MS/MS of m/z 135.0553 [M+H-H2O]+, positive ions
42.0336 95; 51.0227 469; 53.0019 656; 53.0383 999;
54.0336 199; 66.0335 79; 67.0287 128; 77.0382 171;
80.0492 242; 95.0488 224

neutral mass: 152.0586
formula: C7H8N2O2
fragments: 67.0287 C3H3N2+
smiles: n1[nH]c(C2CC2)cc1C(=O)O
instrument: Orbitrap ID-X
collision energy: NCE 60%
